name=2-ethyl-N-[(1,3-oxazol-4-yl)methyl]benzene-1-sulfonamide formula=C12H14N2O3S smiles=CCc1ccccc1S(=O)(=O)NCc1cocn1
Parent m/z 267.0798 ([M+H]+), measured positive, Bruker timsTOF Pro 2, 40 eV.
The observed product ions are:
s (over 30%):
105.0703 [C8H9+]
m (5 to 30%):
77.0391 [C6H5+],79.0548 [C6H7+],82.0294 [C4H4NO+],103.0547 [C8H7+]
CCS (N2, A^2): 158.7
